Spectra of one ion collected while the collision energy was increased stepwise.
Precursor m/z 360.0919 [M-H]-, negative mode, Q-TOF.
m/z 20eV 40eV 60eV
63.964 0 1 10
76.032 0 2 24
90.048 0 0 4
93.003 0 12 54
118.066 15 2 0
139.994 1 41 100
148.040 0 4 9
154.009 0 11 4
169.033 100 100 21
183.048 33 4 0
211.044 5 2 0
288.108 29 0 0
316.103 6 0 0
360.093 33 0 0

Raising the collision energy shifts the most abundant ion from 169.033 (C8H9O2S-) to 139.994 (C6H4O2S-).
Major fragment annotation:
288.108 C16H18NO2S-; 169.033 C8H9O2S-; 154.009 C7H6O2S-; 139.994 C6H4O2S-; 118.066 C8H8N-; 93.003 C2H5O2S-; 76.032 C6H4-; 63.964 O2S-
Neutral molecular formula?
C18H19NO5S
Structure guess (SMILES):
c1ccc(CN(CC(=O)O)C(=O)c2ccc(S(=O)(=O)CC)cc2)cc1
Annotated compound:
2-{N-benzyl-1-[4-(ethanesulfonyl)phenyl]formamido}acetic acid
